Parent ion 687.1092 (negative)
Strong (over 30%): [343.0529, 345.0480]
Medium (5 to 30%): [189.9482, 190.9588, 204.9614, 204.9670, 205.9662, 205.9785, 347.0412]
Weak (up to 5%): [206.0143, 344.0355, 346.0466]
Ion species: [2M-H]-
Uncharged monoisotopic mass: 344.0598
Neutral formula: C14H17ClN2O4S
Compound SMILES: CN(C)C(CNS(=O)(=O)c1ccc(Cl)c(O)c1)c1ccco1
Instrument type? Bruker timsTOF Pro 2
Energy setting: 60 eV
Collision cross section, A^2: 242.4
